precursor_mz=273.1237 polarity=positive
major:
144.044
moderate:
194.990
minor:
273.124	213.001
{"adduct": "[M+H]+", "candidate_formulas": "C15H16N2O3 (+1.2 ppm), C8H16N8OS (-1.3 ppm), C8H22ClN4O2P (-1.7 ppm); 14 CHNOPSFCl formulas within 5 ppm", "formula": "C15H16N2O3", "rdbe": "9", "groups": "carboxylic acid; amide; benzene ring; indole; pyrrolidine", "smiles": "O=C(O)CC1CCCN1C(=O)c1ccc2cc[nH]c2c1", "instrument": "Orbitrap ID-X", "collision_energy": "NCE 20%"}
